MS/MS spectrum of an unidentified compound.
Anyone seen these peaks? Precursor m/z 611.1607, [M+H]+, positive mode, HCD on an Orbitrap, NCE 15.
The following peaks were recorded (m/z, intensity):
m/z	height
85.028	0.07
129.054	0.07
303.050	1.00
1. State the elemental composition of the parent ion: C27H31O16+
2. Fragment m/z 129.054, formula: C6H9O3+
3. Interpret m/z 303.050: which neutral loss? C12H20O9
4. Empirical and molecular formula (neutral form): C27H30O16
5. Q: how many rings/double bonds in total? 13
6. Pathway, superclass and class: Shikimates and Phenylpropanoids; Flavonoids; Flavonols
7. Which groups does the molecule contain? phenol; alcohol; glycoside; benzene ring
8. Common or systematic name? RUTIN
9. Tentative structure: Oc1cc(-c2oc3cc(O)cc(O)c3c(=O)c2OC2OC(COC3OC(C)C(O)C(O)C3O)C(O)C(O)C2O)ccc1O
10. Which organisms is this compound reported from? Hypericum perforatum, Styphnolobium japonicum, Vitis vinifera, Ginkgo biloba, among others
